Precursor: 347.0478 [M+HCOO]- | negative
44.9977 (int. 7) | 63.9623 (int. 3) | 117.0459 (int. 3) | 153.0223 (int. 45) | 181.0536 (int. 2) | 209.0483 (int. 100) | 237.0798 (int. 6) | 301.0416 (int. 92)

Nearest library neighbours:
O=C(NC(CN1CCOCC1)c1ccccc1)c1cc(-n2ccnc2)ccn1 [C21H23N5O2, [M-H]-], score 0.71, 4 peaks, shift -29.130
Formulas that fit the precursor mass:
C10H9ClF2N6O (+0.5 ppm), C12H15ClN2O3S (+1.3 ppm), C8H16FN2O5PS (-1.9 ppm), C8H8F2N8OS (-4.6 ppm), C11H20Cl2O3S (-4.7 ppm); 37 CHNOPSFCl formulas within 5 ppm
Which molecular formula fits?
C12H15ClN2O3S
Major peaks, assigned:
301.0416 C12H14ClN2O3S-, 209.0483 C10H10ClN2O-, 153.0223 C7H6ClN2-
Groups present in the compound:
amide, aniline nitrogen, sulfonamide, benzene ring, aryl chloride
Q: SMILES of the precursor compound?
CCC(=O)Nc1ccc(Cl)c(N2CCCS2(=O)=O)c1
Instrument:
Orbitrap ID-X, MSn scans merged into one pseudo-MS2
Which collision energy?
merged NCE 15/20/40/60
